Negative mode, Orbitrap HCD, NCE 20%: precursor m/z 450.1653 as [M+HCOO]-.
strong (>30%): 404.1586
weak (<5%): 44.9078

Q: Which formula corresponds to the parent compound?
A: C21H22F3N3O2
Q: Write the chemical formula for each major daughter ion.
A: 404.1586 C21H21F3N3O2-
Q: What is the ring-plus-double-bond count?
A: 11
Q: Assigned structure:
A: O=C(CNC(=O)c1cccc(C(F)(F)F)c1)NC1CCN(Cc2ccccc2)C1
